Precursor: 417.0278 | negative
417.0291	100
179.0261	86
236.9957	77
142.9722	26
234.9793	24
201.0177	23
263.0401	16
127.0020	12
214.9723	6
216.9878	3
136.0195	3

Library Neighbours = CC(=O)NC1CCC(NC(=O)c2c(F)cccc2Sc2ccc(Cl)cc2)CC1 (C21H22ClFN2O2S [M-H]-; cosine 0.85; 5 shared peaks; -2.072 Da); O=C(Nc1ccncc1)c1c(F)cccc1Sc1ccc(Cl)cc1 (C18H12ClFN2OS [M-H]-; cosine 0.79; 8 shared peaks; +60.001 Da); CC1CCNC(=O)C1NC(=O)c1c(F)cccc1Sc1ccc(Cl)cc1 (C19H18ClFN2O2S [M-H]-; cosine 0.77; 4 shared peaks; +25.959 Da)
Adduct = [M-H]-
Neutral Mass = 418.0354
Candidate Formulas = C20H13ClF2N2O2S (-0.9 ppm), C17H13F3O7S (+4.0 ppm), C12H12ClFN8O4S (-5.7 ppm); 318 CHNOPSFCl formulas within 10 ppm
Formula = C20H13ClF2N2O2S
Fragments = 234.9793 C12H5ClFS-; 201.0177 C12H6FS-; 179.0261 C8H4FN2O2-
Groups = amide; benzene ring; aryl fluoride; aryl chloride
Smiles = NC(=O)c1cc(NC(=O)c2c(F)cccc2Sc2ccc(Cl)cc2)ccc1F
Instrument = Bruker timsTOF Pro 2
Collision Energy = stepped 20/40/60 eV
Ccs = 195.4
